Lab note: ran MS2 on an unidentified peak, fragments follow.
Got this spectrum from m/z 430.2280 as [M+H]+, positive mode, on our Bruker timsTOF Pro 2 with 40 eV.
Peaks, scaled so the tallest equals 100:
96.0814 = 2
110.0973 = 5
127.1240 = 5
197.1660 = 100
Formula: C22H31N5O2S
Smiles: c1(CN2CCCC(CNC(=O)C(C)C)C2)nnc(C(=O)Nc2ccc(CC)cc2)s1
